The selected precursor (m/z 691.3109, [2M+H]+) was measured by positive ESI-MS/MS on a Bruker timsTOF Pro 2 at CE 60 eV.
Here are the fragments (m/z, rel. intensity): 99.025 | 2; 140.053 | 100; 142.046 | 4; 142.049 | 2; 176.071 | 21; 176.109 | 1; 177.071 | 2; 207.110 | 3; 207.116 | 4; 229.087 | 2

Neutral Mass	345.1511
Formula	C18H23N3O2S
Fragments	176.071 C10H10NO2+; 140.053 C7H10NS+
Rdbe	9
Smiles	CCC(=O)Nc1cccc(C(=O)N(C)C(C)c2sc(C)nc2C)c1
